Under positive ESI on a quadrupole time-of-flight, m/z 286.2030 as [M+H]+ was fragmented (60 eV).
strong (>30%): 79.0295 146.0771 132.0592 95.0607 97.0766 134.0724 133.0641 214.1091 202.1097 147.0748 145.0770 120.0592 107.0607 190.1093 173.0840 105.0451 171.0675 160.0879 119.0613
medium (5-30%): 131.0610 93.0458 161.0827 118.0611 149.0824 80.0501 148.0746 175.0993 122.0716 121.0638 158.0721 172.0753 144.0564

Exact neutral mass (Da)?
285.1953
What's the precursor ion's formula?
C16H24N5+
Deduce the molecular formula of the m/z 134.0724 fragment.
C7H8N3+
What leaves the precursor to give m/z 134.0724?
C9H16N2
Formula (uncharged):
C16H23N5
double_bond_equivalents:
8
Which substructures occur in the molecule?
aniline nitrogen, pyrrolidine, pyrazole
Can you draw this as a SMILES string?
Cc1cc(C)n(-c2ccc(N3CCCC3C(C)C)nn2)n1
